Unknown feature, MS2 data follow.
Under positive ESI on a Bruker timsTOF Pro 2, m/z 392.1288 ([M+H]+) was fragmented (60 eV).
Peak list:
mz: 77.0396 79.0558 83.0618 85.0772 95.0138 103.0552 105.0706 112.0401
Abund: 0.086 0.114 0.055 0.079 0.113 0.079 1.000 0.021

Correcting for [M+H]+, the parent compound comes out at 392.1288 - 1.0073 = 391.1215 Da.
Of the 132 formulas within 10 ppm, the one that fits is C18H21N3O5S (+3.4 ppm, RDBE 10).
Diagnostic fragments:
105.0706 C8H9+, loss of C10H13N3O5S
103.0552 C8H7+, loss of C10H15N3O5S
95.0138 C5H3O2+, loss of C13H19N3O3S
85.0772 C4H9N2+, loss of C14H13NO5S
83.0618 C4H7N2+, loss of C14H15NO5S
79.0558 C6H7+, loss of C12H15N3O5S
77.0396 C6H5+, loss of C12H17N3O5S; phenyl
Interpreted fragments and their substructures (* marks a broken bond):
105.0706 *Cc1ccc(C)cc1
103.0552 *Cc1ccc(C)cc1
95.0138 *C(=O)c1ccc(*)o1
85.0772 *N1CCN(*)CC1
Output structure Cc1ccc(CC(=O)N2CCN(S(=O)(=O)c3ccc(C(N)=O)o3)CC2)cc1, formula C18H21N3O5S.
